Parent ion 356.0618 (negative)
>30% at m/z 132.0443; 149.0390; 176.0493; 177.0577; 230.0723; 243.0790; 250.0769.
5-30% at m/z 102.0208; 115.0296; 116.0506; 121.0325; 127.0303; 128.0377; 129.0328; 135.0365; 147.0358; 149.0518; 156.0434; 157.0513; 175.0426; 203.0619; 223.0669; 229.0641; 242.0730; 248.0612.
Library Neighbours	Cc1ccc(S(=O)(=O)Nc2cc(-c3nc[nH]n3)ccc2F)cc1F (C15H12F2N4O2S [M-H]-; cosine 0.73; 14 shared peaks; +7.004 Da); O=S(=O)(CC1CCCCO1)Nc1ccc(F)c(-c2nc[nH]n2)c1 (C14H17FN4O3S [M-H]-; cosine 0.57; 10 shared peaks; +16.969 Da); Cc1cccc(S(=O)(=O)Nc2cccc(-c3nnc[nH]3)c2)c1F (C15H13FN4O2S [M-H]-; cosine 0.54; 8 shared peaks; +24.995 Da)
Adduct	[M-H]-
Formula	C16H12FN5O2S
Smiles	Cc1cccc(S(=O)(=O)Nc2cc(-c3nc[nH]n3)ccc2F)c1C#N
Instrument	Bruker timsTOF Pro 2
Collision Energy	60 eV
Ccs	183.7
